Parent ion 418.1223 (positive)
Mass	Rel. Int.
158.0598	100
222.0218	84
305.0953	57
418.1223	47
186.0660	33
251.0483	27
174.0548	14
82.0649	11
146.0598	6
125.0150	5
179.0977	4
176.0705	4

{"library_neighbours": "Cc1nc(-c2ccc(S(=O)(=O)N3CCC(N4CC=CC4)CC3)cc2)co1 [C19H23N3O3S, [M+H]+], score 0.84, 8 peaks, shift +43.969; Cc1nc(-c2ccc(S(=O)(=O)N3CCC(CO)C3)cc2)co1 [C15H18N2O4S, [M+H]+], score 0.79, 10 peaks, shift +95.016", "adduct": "[M+H]+", "formula": "C20H20FN3O4S", "fragments": "305.0953 C15H17N2O3S+, 222.0218 C10H8NO3S+, 158.0598 C10H8NO+", "rdbe": "12", "smiles": "n1c(-c2ccc(S(=O)(=O)N3CCC(COc4ccc(F)cn4)C3)cc2)coc1C", "name": "5-fluoro-2-({1-[4-(2-methyl-1,3-oxazol-4-yl)benzenesulfonyl]pyrrolidin-3-yl}methoxy)pyridine", "instrument": "Orbitrap ID-X", "collision_energy": "NCE 20/30/60 merged"}
